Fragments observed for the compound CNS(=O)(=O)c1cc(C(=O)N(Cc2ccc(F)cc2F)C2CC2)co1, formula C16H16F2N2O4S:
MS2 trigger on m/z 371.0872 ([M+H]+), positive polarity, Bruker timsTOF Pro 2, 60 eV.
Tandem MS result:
# s (>30%)
127.0359 [C7H5F2+]
# m (5-30%)
101.0201
# w (<5%)
107.0297
